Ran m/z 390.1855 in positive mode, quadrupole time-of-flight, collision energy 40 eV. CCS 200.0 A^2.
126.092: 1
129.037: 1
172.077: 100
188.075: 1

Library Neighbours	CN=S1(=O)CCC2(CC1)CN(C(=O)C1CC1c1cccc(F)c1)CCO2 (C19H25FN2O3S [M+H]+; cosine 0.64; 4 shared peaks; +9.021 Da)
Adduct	[M+H]+
Formula	C20H27N3O3S
Fragments	172.077 C11H10NO+
Smiles	O=S1(=NC)CCC2(CC1)CN(C(=O)c1c[nH]c3c(CC)cccc13)CCO2
Name	4-(7-ethyl-1H-indole-3-carbonyl)-9-(methylimino)-1-oxa-9lambda6-thia-4-azaspiro[5.5]undecan-9-one
